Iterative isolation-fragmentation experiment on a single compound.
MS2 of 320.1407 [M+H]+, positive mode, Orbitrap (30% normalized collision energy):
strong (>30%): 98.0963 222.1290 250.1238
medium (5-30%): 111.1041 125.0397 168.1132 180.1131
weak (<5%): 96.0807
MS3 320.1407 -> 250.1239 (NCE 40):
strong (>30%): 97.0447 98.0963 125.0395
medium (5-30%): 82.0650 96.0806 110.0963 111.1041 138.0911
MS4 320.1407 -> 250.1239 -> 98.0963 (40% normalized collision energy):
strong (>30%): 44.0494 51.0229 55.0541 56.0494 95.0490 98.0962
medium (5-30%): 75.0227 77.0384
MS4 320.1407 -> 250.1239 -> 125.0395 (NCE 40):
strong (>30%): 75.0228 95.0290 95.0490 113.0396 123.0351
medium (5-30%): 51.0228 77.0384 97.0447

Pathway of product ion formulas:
C16H19FN3O3+ -(C2H2N2O)-> C14H17FNO2+ -(C8H5FO2)-> C6H12N+
C16H19FN3O3+ -(C2H2N2O)-> C14H17FNO2+ -(C7H11NO)-> C7H6FO+
- Composition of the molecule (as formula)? C16H18FN3O3
- Structural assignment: n1conc1C1CCCCCN1C(=O)COc1ccccc1F
